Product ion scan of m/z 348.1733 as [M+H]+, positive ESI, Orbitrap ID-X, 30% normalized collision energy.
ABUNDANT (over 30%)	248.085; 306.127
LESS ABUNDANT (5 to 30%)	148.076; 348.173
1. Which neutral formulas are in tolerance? C10H21N9O5 (-1.6 ppm), C13H25F4N3OS (+1.7 ppm), C18H25N3O2S (-2.1 ppm), C11H22FN9OS (+2.4 ppm), C9H24F2N7O3P (+4.0 ppm); 28 CHNOPSFCl formulas within 5 ppm
2. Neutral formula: C18H25N3O2S
3. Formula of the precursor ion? C18H26N3O2S+
4. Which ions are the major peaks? 306.127 C15H20N3O2S+, 248.085 C12H14N3OS+
5. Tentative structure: CC(C)Sc1nc(N2CCOCC2)c2c(c1C#N)CC(C)(C)OC2
